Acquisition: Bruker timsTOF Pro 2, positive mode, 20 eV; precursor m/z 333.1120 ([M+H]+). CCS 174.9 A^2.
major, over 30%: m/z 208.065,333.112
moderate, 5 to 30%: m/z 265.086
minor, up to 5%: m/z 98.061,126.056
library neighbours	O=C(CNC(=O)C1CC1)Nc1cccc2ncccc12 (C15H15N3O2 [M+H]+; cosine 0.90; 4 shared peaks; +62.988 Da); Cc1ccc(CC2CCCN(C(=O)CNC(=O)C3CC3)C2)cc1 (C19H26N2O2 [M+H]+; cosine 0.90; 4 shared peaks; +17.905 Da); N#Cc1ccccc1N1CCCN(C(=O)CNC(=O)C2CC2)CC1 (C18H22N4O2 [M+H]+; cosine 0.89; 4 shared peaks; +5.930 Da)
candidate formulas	C16H17ClN4O2 (+2.2 ppm), C10H17F4N4O2P (+6.6 ppm), C9H22ClN4O5P (+9.3 ppm); 81 CHNOPSFCl formulas within 10 ppm
formula	C16H17ClN4O2
precursor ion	C16H18ClN4O2+
fragments	265.086 C12H14ClN4O+, 208.065 C10H11ClN3+, 126.056 C6H8NO2+
rdbe	10
name	N-[1-(3-chlorophenyl)-3-methyl-1H-pyrazol-5-yl]-2-(cyclopropylformamido)acetamide
smiles	O=C(NCC(=O)Nc1cc(C)nn1-c1cccc(Cl)c1)C1CC1
